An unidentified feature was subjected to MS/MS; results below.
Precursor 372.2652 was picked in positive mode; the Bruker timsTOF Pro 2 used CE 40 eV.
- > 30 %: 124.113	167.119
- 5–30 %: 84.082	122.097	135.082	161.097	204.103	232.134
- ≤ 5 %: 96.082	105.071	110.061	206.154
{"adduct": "[M+H]+", "formula": "C22H33N3O2", "smiles": "N(C(=O)N1CCC(Oc2ccc(C)c(C)c2)CC1)C1CCN(C2CC2)CC1", "name": "N-(1-cyclopropylpiperidin-4-yl)-4-(3,4-dimethylphenoxy)piperidine-1-carboxamide"}
